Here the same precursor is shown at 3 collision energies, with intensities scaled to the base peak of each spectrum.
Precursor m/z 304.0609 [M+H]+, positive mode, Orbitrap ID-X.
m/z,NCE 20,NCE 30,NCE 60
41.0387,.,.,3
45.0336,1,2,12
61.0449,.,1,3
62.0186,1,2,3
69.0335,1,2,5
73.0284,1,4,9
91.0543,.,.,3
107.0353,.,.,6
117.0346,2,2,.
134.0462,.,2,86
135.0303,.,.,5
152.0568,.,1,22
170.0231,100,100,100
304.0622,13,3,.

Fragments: 170.0231 C5H5ClN5+, 134.0462 C5H4N5+, 45.0336 C2H5O+
Formula: C10H11ClFN5O3
Smiles: Nc1nc(Cl)nc2c1ncn2C1OC(CO)C(O)C1F
Name: Clofarabine
